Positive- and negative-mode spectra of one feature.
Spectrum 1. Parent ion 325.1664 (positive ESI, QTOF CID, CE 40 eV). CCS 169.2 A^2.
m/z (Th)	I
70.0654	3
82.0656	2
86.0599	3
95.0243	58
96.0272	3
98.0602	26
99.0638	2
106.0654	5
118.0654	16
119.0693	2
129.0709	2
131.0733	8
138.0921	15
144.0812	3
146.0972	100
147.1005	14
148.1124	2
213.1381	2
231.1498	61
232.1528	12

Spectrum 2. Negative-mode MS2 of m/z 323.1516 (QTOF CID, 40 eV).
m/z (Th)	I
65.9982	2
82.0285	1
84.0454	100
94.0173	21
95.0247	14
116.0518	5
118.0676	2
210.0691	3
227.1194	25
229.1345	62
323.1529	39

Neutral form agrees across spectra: 324.1591 from 325.1664 as [M+H]+; 324.1589 from 323.1516 as [M-H]-.
Formula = C18H20N4O2
Fragments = from the [M-H]- precursor, 229.1345 C14H17N2O-; 227.1194 C14H15N2O-; 95.0247 C4H3N2O-; 94.0173 C4H2N2O-; 84.0454 C4H6NO-
Smiles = O=C1CCCN1CCC1CN(C(=O)c2cn[nH]c2)c2ccccc21
